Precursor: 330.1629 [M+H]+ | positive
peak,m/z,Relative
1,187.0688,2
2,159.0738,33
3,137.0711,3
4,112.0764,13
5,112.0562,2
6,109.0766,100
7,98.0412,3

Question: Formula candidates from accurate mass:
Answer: C10H27N5O3S2 (+0.3 ppm), C15H21F2N3O3 (+1.6 ppm), C13H23F4N3S (+2.3 ppm), C11H20FN9S (+3.0 ppm), C14H26ClF2NO3 (-4.0 ppm); 40 CHNOPSFCl formulas within 10 ppm
Question: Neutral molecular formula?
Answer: C15H21F2N3O3
Question: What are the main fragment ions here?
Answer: 159.0738 C7H9F2N2+, 137.0711 C7H9N2O+, 112.0764 C6H10NO+
Question: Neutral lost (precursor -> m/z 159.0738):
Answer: C8H13NO3
Question: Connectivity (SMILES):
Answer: c1(CC(=O)NC2CCC(C(=O)OC)C2)c(C)nn(C(F)F)c1C
Question: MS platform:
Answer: Bruker timsTOF Pro 2
Question: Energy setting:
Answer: 60 eV
Question: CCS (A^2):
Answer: 175.6
